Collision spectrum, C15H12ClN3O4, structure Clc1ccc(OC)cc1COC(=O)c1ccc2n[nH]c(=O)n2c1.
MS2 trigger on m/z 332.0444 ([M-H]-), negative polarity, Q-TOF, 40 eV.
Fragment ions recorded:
strong (>30%): 133.028 [C8H5O2-]
medium (5-30%): 105.022 148.051 [C7H6N3O-]
weak (<5%): 77.027 121.016 177.018
